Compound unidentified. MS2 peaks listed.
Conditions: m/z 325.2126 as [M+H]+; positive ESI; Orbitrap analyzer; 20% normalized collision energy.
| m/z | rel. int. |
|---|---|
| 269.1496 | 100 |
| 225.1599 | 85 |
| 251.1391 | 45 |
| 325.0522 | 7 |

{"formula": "C17H28N2O4", "smiles": "C1C(C(=O)N2CC3COCC3C2)CCCN1C(=O)OC(C)(C)C"}
